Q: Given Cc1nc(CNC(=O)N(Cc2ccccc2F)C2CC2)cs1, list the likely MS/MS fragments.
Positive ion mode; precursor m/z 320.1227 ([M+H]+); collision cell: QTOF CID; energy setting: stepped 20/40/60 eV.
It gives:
109.045:100[C7H6F+] 112.022:37[C5H6NS+] 166.103:35[C10H13FN+] 155.028:33[C6H7N2OS+] 83.029:7 70.995:6 320.123:6[C16H19FN3OS+]
